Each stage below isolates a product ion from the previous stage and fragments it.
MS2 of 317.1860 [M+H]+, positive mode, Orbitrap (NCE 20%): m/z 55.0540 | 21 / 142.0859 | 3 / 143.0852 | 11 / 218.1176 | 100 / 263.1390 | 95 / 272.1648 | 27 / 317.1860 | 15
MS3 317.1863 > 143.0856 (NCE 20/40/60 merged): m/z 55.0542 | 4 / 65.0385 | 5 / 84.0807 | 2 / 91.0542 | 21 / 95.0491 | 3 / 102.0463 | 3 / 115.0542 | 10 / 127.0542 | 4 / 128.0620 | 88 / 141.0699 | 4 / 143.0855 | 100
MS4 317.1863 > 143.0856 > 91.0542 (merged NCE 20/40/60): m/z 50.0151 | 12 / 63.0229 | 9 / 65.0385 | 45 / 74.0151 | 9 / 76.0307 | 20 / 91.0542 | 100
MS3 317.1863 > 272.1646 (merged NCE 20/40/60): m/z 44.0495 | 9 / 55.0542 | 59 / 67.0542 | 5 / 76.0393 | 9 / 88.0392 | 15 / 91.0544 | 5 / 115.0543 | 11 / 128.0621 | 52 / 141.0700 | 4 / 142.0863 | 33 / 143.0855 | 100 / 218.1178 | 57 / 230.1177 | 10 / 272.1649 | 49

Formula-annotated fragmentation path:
C18H25N2O3+ -(C7H14N2O3)-> C11H11+ -(C4H4)-> C7H7+
C18H25N2O3+ -(CH3NO)-> C17H22NO2+
Anyone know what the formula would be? C18H24N2O3
Structure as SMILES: NC(=O)C1(c2ccccc2)CCN(C(=O)COCC2CC2)CC1
